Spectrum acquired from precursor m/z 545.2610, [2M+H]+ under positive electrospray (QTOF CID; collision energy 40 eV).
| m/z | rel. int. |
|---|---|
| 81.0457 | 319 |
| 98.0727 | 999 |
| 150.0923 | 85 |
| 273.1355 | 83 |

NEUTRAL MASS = 272.1273
FORMULA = C14H16N4O2
SMILES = O=C(NCc1cc[nH]n1)NC1c2ccccc2CC1O
NAME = 3-[(1R,2S)-2-hydroxy-2,3-dihydro-1H-inden-1-yl]-1-[(1H-pyrazol-3-yl)methyl]urea
